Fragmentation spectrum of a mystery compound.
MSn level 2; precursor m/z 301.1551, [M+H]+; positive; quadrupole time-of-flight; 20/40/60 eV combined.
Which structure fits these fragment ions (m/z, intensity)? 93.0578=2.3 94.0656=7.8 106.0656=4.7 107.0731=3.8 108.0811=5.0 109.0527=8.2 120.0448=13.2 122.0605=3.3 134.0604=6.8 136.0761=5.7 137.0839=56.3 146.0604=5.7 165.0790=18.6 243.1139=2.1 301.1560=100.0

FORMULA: C17H20N2O3
SMILES: COc1cc(C)nc(CN2CC(CO)Oc3ccccc32)c1
